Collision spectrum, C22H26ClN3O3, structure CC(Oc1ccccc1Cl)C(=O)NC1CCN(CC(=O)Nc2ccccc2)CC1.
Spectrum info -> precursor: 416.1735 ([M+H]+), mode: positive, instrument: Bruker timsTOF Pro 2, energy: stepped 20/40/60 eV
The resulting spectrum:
m/z	intensità
416.1743	100
295.1213	29
125.0839	26
252.0794	25
96.0810	19
155.0265	15
124.0763	15
106.0655	13
70.0654	12
95.0730	8
Collision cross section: 206.8
